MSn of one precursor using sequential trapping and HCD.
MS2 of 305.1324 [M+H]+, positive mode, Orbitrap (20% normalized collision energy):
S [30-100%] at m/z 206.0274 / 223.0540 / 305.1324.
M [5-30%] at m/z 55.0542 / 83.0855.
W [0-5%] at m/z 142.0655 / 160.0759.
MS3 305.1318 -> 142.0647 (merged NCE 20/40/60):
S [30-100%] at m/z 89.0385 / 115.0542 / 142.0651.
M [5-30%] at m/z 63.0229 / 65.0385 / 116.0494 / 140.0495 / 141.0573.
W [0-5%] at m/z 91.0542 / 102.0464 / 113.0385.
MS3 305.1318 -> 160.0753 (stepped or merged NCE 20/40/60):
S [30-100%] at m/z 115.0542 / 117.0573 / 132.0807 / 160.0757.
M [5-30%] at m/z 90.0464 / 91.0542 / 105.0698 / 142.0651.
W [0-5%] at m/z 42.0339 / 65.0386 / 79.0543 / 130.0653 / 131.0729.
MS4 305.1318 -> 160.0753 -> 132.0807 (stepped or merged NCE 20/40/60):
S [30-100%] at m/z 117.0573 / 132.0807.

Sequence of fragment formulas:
C16H21N2O2S+ -(C6H13NO2S)-> C10H8N+
Q: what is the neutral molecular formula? C16H20N2O2S
Identify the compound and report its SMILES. Cc1ccc2cccc(S(=O)(=O)NC(C)C3CCC3)c2n1
